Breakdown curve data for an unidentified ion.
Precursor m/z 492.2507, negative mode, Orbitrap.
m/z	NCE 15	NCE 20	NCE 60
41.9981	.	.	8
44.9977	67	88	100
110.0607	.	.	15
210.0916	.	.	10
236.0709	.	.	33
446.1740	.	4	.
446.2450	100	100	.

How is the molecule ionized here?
[M+HCOO]-
What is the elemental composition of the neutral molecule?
C27H33N3O3
Best-matching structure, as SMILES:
CC1CCN(C(=O)C2CCN(C(=O)Nc3cccc(-c4ccc5c(c4)CCO5)c3)CC2)CC1
